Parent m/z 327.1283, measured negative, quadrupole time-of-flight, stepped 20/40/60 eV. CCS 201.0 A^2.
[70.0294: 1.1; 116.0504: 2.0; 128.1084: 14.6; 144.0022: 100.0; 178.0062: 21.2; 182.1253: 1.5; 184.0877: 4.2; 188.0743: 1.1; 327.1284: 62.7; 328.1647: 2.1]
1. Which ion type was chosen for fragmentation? [M-H]-
2. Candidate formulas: C16H22ClFN2O2 (+0.6 ppm), C14H27ClFO3P (-4.5 ppm), C8H19F2N8O2P (+5.8 ppm), C12H18ClFN8 (+8.8 ppm); 47 CHNOPSFCl formulas within 10 ppm
3. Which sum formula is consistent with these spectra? C16H22ClFN2O2
4. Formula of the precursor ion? C16H21ClFN2O2-
5. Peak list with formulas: 178.0062 C9H5ClNO-; 144.0022 C6H4ClFN-; 128.1084 C7H14NO-
6. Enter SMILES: CCC1(CO)CCCN1CCC(=O)Nc1ccc(Cl)cc1F
